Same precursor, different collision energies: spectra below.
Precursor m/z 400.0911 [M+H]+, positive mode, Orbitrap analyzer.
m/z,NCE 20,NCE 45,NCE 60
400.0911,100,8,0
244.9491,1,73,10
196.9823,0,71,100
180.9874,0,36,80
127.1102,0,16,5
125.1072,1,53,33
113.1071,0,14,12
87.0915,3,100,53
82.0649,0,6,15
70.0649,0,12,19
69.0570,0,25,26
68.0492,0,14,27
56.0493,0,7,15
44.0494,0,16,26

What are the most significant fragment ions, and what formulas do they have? 244.9491 C9H6ClO2S2+; 180.9874 C9H6ClS+; 127.1102 C6H13N3+; 125.1072 C7H13N2+; 113.1071 C6H13N2+; 87.0915 C4H11N2+; 82.0649 C5H8N+; 70.0649 C4H8N+. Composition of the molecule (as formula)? C17H22ClN3O2S2. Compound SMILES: Cc1sc2ccc(Cl)cc2c1S(=O)(=O)N1CCC(N2CCNCC2)C1.
